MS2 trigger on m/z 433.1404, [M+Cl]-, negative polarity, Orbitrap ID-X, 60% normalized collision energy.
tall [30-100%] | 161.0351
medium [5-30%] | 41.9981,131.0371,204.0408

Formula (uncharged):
C19H22N6O4
Which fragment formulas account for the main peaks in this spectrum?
204.0408 C9H6N3O3-; 41.9981 CNO-
Key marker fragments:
41.9981 = cyanate
Unsaturation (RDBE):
12
2D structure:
Cc1[nH]ncc1CCCNC(=O)CCNC(=O)c1cc2cccc([N+](=O)[O-])c2[nH]1
